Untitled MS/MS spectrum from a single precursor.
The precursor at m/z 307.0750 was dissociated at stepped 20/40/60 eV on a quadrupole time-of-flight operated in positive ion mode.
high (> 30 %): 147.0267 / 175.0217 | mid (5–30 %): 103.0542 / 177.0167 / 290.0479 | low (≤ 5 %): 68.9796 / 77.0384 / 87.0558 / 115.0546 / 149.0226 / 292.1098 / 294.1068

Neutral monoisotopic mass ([M+H]+): 307.0750 - 1.0073 = 306.0677 Da
Mass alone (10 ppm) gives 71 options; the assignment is C14H14N2O4S, error +1.0 ppm, RDBE 9.
Main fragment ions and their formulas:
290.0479 C14H12NO4S+, loss of ammonia (H3N)
175.0217 C10H7OS+, loss of C4H8N2O3
147.0267 C9H7S+, loss of C5H8N2O4
Substructures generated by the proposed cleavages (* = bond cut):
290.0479 *C(=O)CC(NC(=O)c1sc2ccccc2c1C)C(=O)O
175.0217 *C(=O)c1sc2ccccc2c1C
147.0267 *c1sc2ccccc2c1C
Name: 3-carbamoyl-2-[(3-methyl-1-benzothiophen-2-yl)formamido]propanoic acid; Formula: C14H14N2O4S; SMILES: Cc1c(C(=O)NC(CC(N)=O)C(=O)O)sc2ccccc12
